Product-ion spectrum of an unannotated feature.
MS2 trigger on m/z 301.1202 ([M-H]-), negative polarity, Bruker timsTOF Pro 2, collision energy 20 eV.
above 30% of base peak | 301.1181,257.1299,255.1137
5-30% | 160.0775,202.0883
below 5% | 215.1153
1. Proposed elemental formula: C16H18N2O4
2. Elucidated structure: CC(=O)N1CCc2cc(C(=O)N(CC(=O)O)C3CC3)ccc21
3. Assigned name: 2-[1-(1-acetyl-2,3-dihydro-1H-indol-5-yl)-N-cyclopropylformamido]acetic acid
